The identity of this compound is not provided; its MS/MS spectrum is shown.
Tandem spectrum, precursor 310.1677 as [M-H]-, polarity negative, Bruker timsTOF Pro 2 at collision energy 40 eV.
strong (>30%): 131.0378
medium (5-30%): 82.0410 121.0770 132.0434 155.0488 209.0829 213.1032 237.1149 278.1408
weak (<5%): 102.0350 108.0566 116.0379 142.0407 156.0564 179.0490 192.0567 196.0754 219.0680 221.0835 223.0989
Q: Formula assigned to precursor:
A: C17H20N5O-
Q: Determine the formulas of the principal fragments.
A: 278.1408 C16H16N5-; 237.1149 C14H13N4-; 213.1032 C13H13N2O-; 209.0829 C12H9N4-; 121.0770 C7H9N2-; 116.0379 C7H4N2-; 102.0350 C7H4N-; 82.0410 C3H4N3-
Q: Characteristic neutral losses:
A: CH4O (methanol) to 278.1408
Q: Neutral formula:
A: C17H21N5O
Q: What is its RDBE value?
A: 10
Q: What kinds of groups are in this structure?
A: methoxy; tertiary amine; nitrile; benzene ring; piperidine
Q: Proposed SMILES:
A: COc1ccc(C#N)cc1CN1CCCCC1c1n[nH]c(C)n1
Q: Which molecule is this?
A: 4-methoxy-3-{[2-(5-methyl-1H-1,2,4-triazol-3-yl)piperidin-1-yl]methyl}benzonitrile
